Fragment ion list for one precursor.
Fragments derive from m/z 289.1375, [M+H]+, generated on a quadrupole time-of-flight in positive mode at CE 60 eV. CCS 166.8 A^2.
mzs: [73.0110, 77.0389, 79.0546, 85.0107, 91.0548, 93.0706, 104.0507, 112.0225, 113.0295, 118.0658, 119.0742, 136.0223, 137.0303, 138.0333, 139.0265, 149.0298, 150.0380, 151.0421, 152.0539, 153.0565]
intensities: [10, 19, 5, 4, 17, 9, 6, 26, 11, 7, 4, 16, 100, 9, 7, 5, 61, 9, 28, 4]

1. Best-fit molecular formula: C16H20N2OS
2. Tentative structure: Cc1cnc(C(NC(=O)C2CC3C=CC2C3)C2CC2)s1
